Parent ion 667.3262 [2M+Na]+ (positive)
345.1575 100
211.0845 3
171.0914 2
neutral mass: 322.1681
formula: C20H22N2O2
fragments: 345.1575 C20H22N2NaO2+; 211.0845 C11H12N2NaO+
smiles: c1c(OCC(=O)N2CCCC2c2ccccn2)ccc2c1CCC2
instrument: Bruker timsTOF Pro 2
collision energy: 20/40/60 eV combined
ccs: 259.4
